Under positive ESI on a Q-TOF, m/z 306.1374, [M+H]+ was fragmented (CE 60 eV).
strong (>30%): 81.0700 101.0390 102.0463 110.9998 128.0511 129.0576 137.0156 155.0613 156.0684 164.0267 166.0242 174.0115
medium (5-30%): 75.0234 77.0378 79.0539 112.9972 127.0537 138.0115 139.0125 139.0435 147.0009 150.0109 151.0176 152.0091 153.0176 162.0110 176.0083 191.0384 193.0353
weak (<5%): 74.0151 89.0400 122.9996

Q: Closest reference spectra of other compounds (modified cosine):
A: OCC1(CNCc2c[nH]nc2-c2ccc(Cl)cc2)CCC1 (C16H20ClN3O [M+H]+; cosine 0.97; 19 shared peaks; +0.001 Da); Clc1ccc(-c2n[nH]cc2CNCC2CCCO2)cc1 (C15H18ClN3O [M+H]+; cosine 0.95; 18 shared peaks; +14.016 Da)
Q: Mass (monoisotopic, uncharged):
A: 305.1295
Q: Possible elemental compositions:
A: C16H20ClN3O (+2.1 ppm), C14H24FNOS2 (+5.9 ppm), C9H17ClFN9 (+7.1 ppm), C9H16F5N5O (+8.6 ppm), C13H20FNO6 (+8.7 ppm); 30 CHNOPSFCl formulas within 10 ppm
Q: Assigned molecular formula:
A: C16H20ClN3O
Q: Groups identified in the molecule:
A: alcohol, secondary amine, benzene ring, pyrazole, aryl chloride
Q: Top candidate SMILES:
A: OC1CCC(NCc2c[nH]nc2-c2ccc(Cl)cc2)CC1
